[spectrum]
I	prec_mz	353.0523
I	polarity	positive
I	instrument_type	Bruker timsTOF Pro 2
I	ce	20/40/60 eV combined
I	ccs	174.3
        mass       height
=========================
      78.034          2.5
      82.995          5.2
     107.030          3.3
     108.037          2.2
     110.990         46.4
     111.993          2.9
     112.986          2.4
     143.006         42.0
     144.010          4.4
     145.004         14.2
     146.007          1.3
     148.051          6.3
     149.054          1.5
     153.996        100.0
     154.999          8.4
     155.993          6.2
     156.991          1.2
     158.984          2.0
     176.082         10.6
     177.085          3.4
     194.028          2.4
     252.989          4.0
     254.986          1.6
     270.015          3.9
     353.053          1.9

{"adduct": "[M+H]+", "formula": "C16H14ClFN2O2S", "fragments": "270.015 C12H10ClFNOS+; 252.989 C12H7ClFOS+; 153.996 C6H4NO2S+; 143.006 C7H5ClF+; 110.990 C5H3OS+; 107.030 C7H4F+; 82.995 C4H3S+", "smiles": "NC(=O)c1ccc(C(=O)N(Cc2c(F)cccc2Cl)C2CC2)s1"}
